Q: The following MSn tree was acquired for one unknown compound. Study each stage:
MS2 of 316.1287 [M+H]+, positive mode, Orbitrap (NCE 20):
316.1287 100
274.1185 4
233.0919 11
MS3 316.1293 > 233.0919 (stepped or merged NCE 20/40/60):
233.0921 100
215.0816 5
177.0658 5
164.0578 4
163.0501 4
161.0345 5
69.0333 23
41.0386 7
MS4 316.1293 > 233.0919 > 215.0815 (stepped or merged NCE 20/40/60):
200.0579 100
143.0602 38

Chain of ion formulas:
C16H18N3O4+ -(C4H5NO)-> C12H13N2O3+ -(H2O)-> C12H11N2O2+
Formula: C16H17N3O4
2D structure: COc1cc(NC(=O)c2cc(C)on2)ccc1N1CCCC1=O
